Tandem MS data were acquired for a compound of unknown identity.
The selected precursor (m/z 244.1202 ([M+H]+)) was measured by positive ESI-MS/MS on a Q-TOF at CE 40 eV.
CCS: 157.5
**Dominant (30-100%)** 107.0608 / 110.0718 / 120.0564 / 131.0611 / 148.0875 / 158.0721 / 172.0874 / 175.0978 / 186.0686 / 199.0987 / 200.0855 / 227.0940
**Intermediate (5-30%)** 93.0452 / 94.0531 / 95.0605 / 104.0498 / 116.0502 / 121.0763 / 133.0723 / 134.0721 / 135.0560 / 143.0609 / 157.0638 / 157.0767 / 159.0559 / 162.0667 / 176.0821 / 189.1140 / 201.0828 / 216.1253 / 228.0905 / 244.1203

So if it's [M+H]+, the molecule itself is 244.1202 - 1.0073 = 243.1129 Da.
Only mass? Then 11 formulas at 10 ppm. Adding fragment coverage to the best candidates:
C9H14FN5O2 -0.9 ppm, 63%
C10H18N3O2P -3.0 ppm, 60%
C12H13N5O +3.8 ppm, 87%
C7H13F4N5 +9.1 ppm, 33%
With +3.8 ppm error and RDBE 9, C12H13N5O fits the fragments better than the alternatives.
Breaking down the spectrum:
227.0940 C12H11N4O+, loss of ammonia (H3N)
216.1253 C11H14N5+, loss of carbon monoxide (CO)
120.0564 C6H6N3+, loss of C6H8N2O
110.0718 C5H8N3+, loss of C7H6N2O
107.0608 C6H7N2+, loss of C6H7N3O
Fragment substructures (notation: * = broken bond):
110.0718 *N(*)c1ncncc1C
Taken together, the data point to 2-methyl-6-(5-methylpyrimidin-4-yl)-5H,6H,7H-pyrrolo[3,4-d]pyrimidin-4-ol (C12H13N5O; Cc1nc(O)c2c(n1)CN(c1ncncc1C)C2).
